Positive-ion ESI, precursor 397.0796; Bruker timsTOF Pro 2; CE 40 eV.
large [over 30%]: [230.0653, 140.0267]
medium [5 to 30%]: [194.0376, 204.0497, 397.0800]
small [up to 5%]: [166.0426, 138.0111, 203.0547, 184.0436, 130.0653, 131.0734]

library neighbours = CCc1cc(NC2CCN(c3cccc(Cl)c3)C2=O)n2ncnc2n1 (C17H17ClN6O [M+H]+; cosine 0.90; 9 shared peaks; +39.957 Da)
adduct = [M+H]+
neutral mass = 396.0713
candidate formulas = C19H16N4O2S2 (+2.2 ppm), C16H12ClF3N6O (+2.5 ppm), C11H12F4N8O2S (-4.2 ppm), C29H13Cl (+4.4 ppm), C11H19ClF2N2O9 (-6.0 ppm); 224 CHNOPSFCl formulas within 10 ppm
formula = C16H12ClF3N6O
smiles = N(c1cc(C(F)(F)F)nc2ncnn12)C1CCN(c2ccc(Cl)cc2)C1=O
